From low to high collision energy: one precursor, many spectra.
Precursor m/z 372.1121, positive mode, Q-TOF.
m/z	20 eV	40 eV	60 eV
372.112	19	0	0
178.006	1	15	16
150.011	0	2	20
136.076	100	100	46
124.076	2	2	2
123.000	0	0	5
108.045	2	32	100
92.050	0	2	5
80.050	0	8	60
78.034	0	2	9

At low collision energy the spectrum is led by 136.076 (C8H10NO+); at high energy, 108.045 (C6H6NO+) takes over.
Adduct	[M+H]+
Formula	C19H18ClN3O3
Smiles	CCn1cccc(CNC(=O)c2c(-c3ccccc3Cl)noc2C)c1=O
